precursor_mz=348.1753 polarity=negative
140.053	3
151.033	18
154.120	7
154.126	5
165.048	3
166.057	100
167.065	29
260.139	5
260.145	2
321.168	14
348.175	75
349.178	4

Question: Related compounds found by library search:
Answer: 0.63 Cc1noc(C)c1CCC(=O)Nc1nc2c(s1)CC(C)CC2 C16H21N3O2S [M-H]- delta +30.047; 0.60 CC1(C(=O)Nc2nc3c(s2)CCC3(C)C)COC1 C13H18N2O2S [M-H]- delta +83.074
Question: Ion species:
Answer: [M-H]-
Question: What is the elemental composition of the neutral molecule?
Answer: C18H27N3O2S
Question: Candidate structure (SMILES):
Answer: CC1(C)CCc2sc(NC(=O)N3CC(C)(C)C3C3CCCO3)nc21
Question: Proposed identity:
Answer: N-{4,4-dimethyl-4H,5H,6H-cyclopenta[d][1,3]thiazol-2-yl}-3,3-dimethyl-2-(oxolan-2-yl)azetidine-1-carboxamide
Question: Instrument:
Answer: Bruker timsTOF Pro 2
Question: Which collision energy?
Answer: 40 eV
Question: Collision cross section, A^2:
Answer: 194.1
